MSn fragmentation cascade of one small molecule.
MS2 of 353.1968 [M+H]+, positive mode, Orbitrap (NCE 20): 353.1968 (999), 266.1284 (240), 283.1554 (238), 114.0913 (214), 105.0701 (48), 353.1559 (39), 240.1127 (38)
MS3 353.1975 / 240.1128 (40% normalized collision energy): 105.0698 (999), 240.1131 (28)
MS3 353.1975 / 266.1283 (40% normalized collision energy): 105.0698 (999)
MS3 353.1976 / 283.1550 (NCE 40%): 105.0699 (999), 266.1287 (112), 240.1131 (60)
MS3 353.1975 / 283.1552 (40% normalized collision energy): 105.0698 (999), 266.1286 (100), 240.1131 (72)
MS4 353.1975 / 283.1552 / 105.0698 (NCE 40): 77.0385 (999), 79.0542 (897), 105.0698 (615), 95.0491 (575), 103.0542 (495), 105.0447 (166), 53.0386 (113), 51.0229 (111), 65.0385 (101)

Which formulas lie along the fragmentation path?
C20H25N4O2+, minus C6H11NO gives C14H14N3O+
C20H25N4O2+, minus C4H9NO gives C16H16N3O+
C20H25N4O2+, minus C4H6O gives C16H19N4O+, minus C8H10N4O gives C8H9+
{"formula": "C20H24N4O2", "smiles": "Cc1cccc(Cn2c(=O)n(CCNC(=O)C(C)C)c3ncccc32)c1", "name": "2-METHYL-N-(2-{1-[(3-METHYLPHENYL)METHYL]-2-OXO-1H,2H,3H-IMIDAZO[4,5-B]PYRIDIN-3-YL}ETHYL)PROPANAMIDE"}
